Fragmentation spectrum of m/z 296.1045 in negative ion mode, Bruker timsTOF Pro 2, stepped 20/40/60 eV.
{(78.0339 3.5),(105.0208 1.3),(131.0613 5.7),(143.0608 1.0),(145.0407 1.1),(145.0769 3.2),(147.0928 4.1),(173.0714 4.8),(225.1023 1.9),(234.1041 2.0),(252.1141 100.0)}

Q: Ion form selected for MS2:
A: [M-H]-
Q: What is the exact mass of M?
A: 297.1113
Q: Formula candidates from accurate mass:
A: C8H17ClFN7O2 (+0.5 ppm), C16H15N3O3 (+1.5 ppm), C11H18F3N3OS (-1.7 ppm), C14H17F2N3S (+2.2 ppm), C9H12FN9O2 (+6.7 ppm); 33 CHNOPSFCl formulas within 10 ppm
Q: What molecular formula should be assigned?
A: C16H15N3O3
Q: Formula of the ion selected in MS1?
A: C16H14N3O3-
Q: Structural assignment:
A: Cc1ccnc(NC(=O)c2cccc(C(=O)O)n2)c1C1CC1
